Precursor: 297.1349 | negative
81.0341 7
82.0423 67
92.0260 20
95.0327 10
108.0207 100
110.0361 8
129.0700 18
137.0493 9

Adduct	[M-H]-
Candidate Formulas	C11H18F4N4O (+1.7 ppm), C16H18N4O2 (-2.7 ppm), C10H24Cl2N6 (-5.9 ppm); 27 CHNOPSFCl formulas within 10 ppm
Formula	C16H18N4O2
Fragments	129.0700 C10H9-, 110.0361 C4H4N3O-, 108.0207 C4H2N3O-, 92.0260 C4H2N3-, 82.0423 C3H4N3-
Rdbe	10
Smiles	Cc1cccc(C2(C(=O)NCC(=O)Nc3cn[nH]c3)CC2)c1
Instrument	Bruker timsTOF Pro 2
Collision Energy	60 eV
Ccs	176.6
